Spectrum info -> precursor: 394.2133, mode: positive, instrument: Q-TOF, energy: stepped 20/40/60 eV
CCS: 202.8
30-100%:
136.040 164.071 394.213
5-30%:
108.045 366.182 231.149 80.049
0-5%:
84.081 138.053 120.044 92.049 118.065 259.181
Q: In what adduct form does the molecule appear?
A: [M+H]+
Q: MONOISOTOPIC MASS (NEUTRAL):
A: 393.2052
Q: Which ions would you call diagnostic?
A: 84.081 = tetrahydropyridinium (piperidine type)
Q: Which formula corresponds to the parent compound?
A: C23H27N3O3
Q: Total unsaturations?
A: 12
Q: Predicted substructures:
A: amide; methoxy; benzene ring; pyridine; indole; piperidine
Q: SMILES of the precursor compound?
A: c1cc(C(=O)N2CCC(c3c[nH]c4ccc(OC)cc34)CC2)c(OCC)nc1C
Q: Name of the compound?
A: 3-[1-(2-ethoxy-6-methylpyridine-3-carbonyl)piperidin-4-yl]-5-methoxy-1H-indole
